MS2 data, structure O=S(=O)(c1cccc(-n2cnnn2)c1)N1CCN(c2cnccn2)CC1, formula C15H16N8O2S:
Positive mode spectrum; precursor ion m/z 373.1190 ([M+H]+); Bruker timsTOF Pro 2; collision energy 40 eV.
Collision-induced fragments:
Product m/z = 68.0501, 79.0292, 81.0448, 96.0561, 108.0551, 109.0638, 117.0455, 120.0564, 122.0717, 136.0879, 149.0831, 163.0981
RA = 31, 5, 6, 100, 4, 20, 4, 13, 33, 5, 6, 6
CCS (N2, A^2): 179.3
